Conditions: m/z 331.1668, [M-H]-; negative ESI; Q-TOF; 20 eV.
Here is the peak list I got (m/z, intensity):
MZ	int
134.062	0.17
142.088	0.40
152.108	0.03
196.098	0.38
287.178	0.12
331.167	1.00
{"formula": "C18H24N2O4", "precursor_ion": "C18H23N2O4-", "smiles": "Cc1ccccc1C(=O)NCCC(=O)NC1(C(=O)O)CCCCC1"}
